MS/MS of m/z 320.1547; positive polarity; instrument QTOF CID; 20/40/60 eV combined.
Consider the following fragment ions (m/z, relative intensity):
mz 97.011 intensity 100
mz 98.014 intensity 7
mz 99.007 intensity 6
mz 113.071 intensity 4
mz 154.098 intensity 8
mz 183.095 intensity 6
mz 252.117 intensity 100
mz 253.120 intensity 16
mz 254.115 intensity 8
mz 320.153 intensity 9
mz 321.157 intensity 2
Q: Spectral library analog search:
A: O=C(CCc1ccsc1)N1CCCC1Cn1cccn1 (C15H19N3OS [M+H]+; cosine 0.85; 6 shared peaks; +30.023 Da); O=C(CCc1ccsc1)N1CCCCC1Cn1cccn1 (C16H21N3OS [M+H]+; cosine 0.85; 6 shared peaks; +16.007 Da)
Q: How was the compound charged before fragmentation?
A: [M+H]+
Q: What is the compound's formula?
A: C15H21N5OS
Q: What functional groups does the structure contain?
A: tertiary amine, urea, piperazine, thiophene, imidazole
Q: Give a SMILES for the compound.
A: O=C(NCCn1ccnc1)N1CCN(Cc2ccsc2)CC1
